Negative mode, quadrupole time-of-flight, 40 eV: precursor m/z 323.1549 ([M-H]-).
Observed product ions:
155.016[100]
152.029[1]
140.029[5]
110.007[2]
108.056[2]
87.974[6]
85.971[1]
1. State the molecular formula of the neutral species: C15H24N4O2S
2. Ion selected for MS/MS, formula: C15H23N4O2S-
3. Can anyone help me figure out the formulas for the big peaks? 155.016 C7H7O2S-; 140.029 C5H6N3S-
4. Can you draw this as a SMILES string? CC1CCCC(NC(=O)C[S+]([O-])c2n[nH]c(C3CC3)n2)C1C
